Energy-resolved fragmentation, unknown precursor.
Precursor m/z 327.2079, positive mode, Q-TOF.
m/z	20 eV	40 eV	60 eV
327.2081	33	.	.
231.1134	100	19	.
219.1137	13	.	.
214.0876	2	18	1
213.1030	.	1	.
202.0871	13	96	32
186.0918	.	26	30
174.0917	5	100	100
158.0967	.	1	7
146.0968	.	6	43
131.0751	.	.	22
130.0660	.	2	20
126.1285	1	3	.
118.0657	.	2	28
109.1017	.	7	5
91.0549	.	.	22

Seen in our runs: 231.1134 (C13H15N2O2+) tops the low-energy scan, 174.0917 (C11H12NO+) tops the high-energy scan.
adduct: [M+H-H2O]+
fragments: 231.1134 C13H15N2O2+; 219.1137 C12H15N2O2+; 214.0876 C13H12NO2+; 202.0871 C12H12NO2+; 186.0918 C12H12NO+; 174.0917 C11H12NO+; 146.0968 C10H12N+; 131.0751 C9H9N+
formula: C20H28N2O3
smiles: CC1(C)CCCC1(O)CNC(=O)Cc1cccc(N2CCCC2=O)c1
name: N-[(1-hydroxy-2,2-dimethylcyclopentyl)methyl]-2-[3-(2-oxopyrrolidin-1-yl)phenyl]acetamide
